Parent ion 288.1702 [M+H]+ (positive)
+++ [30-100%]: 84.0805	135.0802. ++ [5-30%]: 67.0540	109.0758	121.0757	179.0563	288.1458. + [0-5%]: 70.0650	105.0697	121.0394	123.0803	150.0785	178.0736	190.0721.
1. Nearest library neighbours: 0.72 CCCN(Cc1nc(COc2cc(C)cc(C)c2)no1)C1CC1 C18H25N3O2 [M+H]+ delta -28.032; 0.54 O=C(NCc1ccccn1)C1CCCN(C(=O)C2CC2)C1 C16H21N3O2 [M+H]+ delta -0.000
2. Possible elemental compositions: C13H25ClF3N (+0.6 ppm), C16H21N3O2 (-1.6 ppm), C7H23FN7O2P (-2.0 ppm), C9H18FN9O (+3.8 ppm); 9 CHNOPSFCl formulas within 5 ppm
3. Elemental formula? C16H21N3O2
4. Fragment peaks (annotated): 135.0802 C9H11O+, 121.0757 C7H9N2+, 84.0805 C5H10N+
5. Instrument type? Orbitrap ID-X
6. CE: 30% (normalized)
